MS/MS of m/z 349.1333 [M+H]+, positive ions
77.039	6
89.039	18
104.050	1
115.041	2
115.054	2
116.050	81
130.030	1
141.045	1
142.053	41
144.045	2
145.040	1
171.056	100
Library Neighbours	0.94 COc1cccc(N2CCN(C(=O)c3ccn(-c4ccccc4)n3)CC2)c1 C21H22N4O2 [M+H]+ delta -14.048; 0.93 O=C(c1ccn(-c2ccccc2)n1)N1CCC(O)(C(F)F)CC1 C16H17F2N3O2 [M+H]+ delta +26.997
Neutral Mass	348.1256
Candidate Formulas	C16H20N4O3S (+1.2 ppm), C9H23ClFN6O3P (+5.3 ppm), C19H22FO3P (-8.7 ppm), C13H16N8O4 (-9.8 ppm); 86 CHNOPSFCl formulas within 10 ppm
Formula	C16H20N4O3S
Fragments	171.056 C10H7N2O+, 77.039 C6H5+
Smiles	CCS(=O)(=O)N1CCN(C(=O)c2ccn(-c3ccccc3)n2)CC1
Instrument	Bruker timsTOF Pro 2
Collision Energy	60 eV
Ccs	179.4
